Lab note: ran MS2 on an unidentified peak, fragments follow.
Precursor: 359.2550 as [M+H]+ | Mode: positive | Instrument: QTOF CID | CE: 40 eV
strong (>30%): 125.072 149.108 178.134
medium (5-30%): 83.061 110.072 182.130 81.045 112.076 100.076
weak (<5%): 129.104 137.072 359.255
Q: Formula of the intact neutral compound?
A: C19H30N6O
Q: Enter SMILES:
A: CN1CCOC(CNCc2ccnn2C2CCCC2)C1c1cncn1C
